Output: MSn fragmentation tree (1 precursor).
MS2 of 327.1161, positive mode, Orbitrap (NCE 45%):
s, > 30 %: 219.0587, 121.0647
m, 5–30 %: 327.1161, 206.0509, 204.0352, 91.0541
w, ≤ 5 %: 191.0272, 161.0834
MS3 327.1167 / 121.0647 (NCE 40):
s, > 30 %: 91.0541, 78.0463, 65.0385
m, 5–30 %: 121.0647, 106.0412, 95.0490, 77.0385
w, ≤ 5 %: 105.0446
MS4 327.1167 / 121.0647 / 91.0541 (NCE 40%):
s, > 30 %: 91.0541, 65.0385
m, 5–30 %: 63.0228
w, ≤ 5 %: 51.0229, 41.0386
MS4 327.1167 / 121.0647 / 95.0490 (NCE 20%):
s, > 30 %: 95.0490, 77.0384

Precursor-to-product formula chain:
C18H19N2O2S+, minus C10H10N2OS gives C8H9O+, minus CH2O gives C7H7+
C18H19N2O2S+, minus C10H10N2OS gives C8H9O+, minus C2H2 gives C6H7O+
{"adduct": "[M+H]+", "formula": "C18H18N2O2S", "smiles": "n1c(Cc2cccc(OC)c2)csc1Nc1ccc(OC)cc1"}
